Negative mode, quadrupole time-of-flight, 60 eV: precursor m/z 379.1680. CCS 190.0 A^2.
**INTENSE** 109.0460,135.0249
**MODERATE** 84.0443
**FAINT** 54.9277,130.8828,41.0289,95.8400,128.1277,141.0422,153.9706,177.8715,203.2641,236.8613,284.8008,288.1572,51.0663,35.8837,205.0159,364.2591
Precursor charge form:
[M+HCOO]-
What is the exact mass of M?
334.1693
What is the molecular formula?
C18H23FN2O3
Best-matching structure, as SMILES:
Fc1ccccc1CC(=O)N1CCC(C2OCCC2C(N)=O)CC1
